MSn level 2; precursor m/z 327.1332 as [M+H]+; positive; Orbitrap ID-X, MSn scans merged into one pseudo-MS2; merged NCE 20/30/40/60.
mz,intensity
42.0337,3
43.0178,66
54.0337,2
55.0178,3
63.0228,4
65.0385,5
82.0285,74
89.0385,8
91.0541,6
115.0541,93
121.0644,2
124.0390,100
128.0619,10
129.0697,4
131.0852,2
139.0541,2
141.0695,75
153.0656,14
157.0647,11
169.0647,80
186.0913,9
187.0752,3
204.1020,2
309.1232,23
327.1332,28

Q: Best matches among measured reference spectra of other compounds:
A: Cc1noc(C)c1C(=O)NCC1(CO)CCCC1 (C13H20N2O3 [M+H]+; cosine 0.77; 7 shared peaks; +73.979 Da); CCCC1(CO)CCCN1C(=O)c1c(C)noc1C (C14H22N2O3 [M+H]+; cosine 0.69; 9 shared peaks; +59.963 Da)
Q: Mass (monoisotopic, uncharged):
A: 326.1267
Q: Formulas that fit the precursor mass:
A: C18H18N2O4 (-2.2 ppm), C8H20Cl2N10 (+3.0 ppm), C12H23ClN2O6 (+4.5 ppm); 27 CHNOPSFCl formulas within 5 ppm
Q: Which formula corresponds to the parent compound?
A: C18H18N2O4
Q: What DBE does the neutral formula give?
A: 11
Q: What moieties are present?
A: lactone; amide; benzene ring; piperidine
Q: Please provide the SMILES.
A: Cc1noc(C)c1C(=O)N1CCC2(CC1)OC(=O)c1ccccc12
